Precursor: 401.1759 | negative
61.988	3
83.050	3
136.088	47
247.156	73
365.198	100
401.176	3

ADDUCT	[M+Cl]-
CANDIDATE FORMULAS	C18H35FO2S2 (+0.7 ppm), C13H28ClFN8O (+1.7 ppm), C20H31ClN2O2 (-2.5 ppm), C21H26N4O2 (+2.5 ppm), C18H30ClF3N2 (+4.2 ppm); 21 CHNOPSFCl formulas within 5 ppm
FORMULA	C21H26N4O2
NEUTRAL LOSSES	ClH (hydrogen chloride) to 365.198
SMILES	Cn1nc2c(c1NC(=O)C1CCCN(C(=O)Cc3ccccc3)C1)CCC2
INSTRUMENT	Orbitrap ID-X
COLLISION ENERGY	NCE 15/20/60 merged
